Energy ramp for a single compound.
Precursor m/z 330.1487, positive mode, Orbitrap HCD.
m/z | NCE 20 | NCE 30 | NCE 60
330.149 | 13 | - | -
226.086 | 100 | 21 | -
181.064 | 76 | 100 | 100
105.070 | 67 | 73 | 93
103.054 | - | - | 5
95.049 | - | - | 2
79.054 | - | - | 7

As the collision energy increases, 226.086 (C14H12NO2+) gives way to 181.064 (C13H9O+) as the dominant ion.
- State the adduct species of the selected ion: [M+H]+
- Product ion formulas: 226.086 C14H12NO2+, 181.064 C13H9O+, 105.070 C8H9+
- Give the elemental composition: C22H19NO2
- 2D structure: CC(NC(=O)C1c2ccccc2Oc2ccccc21)c1ccccc1
